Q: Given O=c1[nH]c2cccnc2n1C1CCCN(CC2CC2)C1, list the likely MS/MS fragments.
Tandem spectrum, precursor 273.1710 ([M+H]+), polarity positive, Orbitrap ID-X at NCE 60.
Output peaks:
add_peak(44.049, 0.02); add_peak(53.038, 0.04); add_peak(55.054, 1.00); add_peak(56.049, 0.12); add_peak(67.054, 0.04); add_peak(82.065, 0.05)
add_peak(84.080, 0.99); add_peak(96.081, 0.07); add_peak(97.007, 0.04); add_peak(97.088, 0.03); add_peak(110.096, 0.13); add_peak(136.050, 0.25)
add_peak(138.128, 0.29)
